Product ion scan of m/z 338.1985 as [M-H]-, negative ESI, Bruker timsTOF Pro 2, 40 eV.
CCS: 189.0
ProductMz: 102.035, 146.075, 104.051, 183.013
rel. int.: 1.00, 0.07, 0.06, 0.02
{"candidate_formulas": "C19H25N5O (-0.4 ppm), C11H29N7O3S (+1.5 ppm), C12H30N5O4P (+6.6 ppm); 20 CHNOPSFCl formulas within 10 ppm", "formula": "C19H25N5O", "groups": "nitrile; urea; benzene ring; pyrazole", "smiles": "CCc1c(CNC(=O)NC(C)c2ccc(C#N)cc2)c(CC)nn1C"}
